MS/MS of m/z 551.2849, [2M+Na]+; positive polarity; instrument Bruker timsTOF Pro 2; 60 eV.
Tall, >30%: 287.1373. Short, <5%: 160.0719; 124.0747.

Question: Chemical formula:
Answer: C14H20N2O3
Question: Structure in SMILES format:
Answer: COc1ccccc1CNC(=O)NCC1CCCO1
